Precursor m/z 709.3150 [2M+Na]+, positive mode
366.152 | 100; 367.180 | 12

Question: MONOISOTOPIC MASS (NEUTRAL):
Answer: 343.1644
Question: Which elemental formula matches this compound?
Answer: C17H21N5O3
Question: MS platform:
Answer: Bruker timsTOF Pro 2
Question: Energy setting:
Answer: 40 eV
Question: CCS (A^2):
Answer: 285.7
